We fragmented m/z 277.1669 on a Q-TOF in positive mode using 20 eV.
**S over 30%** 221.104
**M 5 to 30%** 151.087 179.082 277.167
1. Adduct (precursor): [M+H]+
2. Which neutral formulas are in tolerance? C14H20N4O2 (+3.6 ppm), C9H21ClN8 (+6.7 ppm), C9H18F2N8 (-9.5 ppm); 10 CHNOPSFCl formulas within 10 ppm
3. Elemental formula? C14H20N4O2
4. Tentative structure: CC(C)c1cc(=O)n(Cc2nc(C(C)(C)C)no2)cn1
